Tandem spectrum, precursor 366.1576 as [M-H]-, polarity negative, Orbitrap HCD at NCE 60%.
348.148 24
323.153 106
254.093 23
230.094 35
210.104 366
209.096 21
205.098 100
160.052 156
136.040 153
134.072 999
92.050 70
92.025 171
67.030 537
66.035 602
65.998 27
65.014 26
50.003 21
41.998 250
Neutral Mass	367.1644
Candidate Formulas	C12H27ClN7O2P (-1.0 ppm), C19H21N5O3 (+1.2 ppm), C13H27Cl2N7O (-1.5 ppm); 28 CHNOPSFCl formulas within 5 ppm
Formula	C19H21N5O3
Precursor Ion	C19H20N5O3-
Fragments	210.104 C13H12N3-, 134.072 C7H8N3-, 66.035 C4H4N-
Name	4-amino-2-cyclopropyl-N-[3-(morpholine-4-carbonyl)phenyl]pyrimidine-5-carboxamide
Smiles	Nc1nc(C2CC2)ncc1C(=O)Nc1cccc(C(=O)N2CCOCC2)c1
